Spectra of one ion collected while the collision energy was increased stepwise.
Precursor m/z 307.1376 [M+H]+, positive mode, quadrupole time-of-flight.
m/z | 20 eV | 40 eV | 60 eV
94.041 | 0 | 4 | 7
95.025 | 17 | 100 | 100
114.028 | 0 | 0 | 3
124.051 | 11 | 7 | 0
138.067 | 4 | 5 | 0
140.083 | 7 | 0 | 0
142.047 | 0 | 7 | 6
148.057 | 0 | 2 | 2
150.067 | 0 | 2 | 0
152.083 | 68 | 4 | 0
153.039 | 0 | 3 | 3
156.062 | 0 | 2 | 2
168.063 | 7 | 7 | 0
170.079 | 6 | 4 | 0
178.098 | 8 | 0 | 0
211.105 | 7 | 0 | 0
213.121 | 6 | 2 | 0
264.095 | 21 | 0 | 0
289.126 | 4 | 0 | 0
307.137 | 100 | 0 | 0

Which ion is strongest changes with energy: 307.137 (C15H17F2N4O+) at the low end, 95.025 (C4H3N2O+) at the high end.
Assign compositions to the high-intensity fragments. 264.095 C13H12F2N3O+, 152.083 C7H10N3O+, 124.051 C5H6N3O+, 95.025 C4H3N2O+. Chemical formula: C15H16F2N4O. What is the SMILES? N1(c2ccc(F)c(F)c2)CCCN(C(=O)c2cc[nH]n2)CC1.
